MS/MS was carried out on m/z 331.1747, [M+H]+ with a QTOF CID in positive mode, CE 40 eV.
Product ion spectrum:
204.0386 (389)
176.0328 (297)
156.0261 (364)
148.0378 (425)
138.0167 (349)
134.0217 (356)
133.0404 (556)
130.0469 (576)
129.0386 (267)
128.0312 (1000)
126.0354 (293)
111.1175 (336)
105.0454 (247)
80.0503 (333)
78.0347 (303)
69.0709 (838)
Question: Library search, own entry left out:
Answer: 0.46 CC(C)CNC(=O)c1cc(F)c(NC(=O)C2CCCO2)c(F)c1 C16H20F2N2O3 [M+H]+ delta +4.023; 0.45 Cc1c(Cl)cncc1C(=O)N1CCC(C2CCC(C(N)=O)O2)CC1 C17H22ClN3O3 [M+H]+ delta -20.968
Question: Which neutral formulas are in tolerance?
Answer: C14H28F2O4S (-0.6 ppm), C15H21F3N4O (+2.1 ppm), C10H24F2N6O2S (+7.5 ppm); 40 CHNOPSFCl formulas within 10 ppm
Question: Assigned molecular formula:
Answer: C15H21F3N4O
Question: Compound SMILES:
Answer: FC(F)(F)c1c(C(=O)NC2CCCCC2(C)C)nnn1C1CC1
